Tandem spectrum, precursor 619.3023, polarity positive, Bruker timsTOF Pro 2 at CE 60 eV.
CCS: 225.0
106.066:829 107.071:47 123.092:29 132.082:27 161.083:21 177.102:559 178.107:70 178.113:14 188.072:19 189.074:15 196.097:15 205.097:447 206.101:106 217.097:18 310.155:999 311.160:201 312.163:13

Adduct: [2M+H]+
Neutral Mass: 309.1477
Formula: C18H19N3O2
Fragments: 310.155 C18H20N3O2+, 205.097 C11H13N2O2+, 177.102 C10H13N2O+, 106.066 C7H8N+
Smiles: Cc1ccc(CNC(=O)C2CC(=O)N(c3ccccc3)C2)cn1
Name: N-[(6-methylpyridin-3-yl)methyl]-5-oxo-1-phenylpyrrolidine-3-carboxamide
